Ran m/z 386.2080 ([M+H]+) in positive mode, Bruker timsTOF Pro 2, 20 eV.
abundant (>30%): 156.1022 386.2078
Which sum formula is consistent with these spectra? C21H27N3O4
Which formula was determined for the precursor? C21H28N3O4+
Product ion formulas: 156.1022 C8H14NO2+
Which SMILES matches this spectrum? c1cccc2c1NC(=O)C1(CCCC1)N2C(=O)CN1CCOC2(CCOC2)C1
